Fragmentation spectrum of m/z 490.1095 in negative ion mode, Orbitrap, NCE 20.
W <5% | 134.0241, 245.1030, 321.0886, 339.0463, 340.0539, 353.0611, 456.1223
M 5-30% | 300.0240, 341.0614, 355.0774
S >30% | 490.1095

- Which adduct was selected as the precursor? [M-H]-
- Mass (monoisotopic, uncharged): 491.1183
- Assign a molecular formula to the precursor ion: C25H21ClN5O2S-
- Fragment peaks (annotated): 355.0774 C18H16ClN4S-
- Give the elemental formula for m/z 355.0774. C18H16ClN4S-
- Fragment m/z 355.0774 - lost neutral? C7H5NO2
- Which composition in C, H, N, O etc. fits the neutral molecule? C25H22ClN5O2S
- How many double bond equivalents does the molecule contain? 17
- What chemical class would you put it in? Thienodiazepines
- What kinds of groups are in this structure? amide; phenol; benzene ring; thiophene; aryl chloride
- What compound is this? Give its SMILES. Cc1sc2c(c1C)C(c1ccc(Cl)cc1)=NC(CC(=O)Nc1ccc(O)cc1)c1nnc(C)n1-2
- Identify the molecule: birabresib
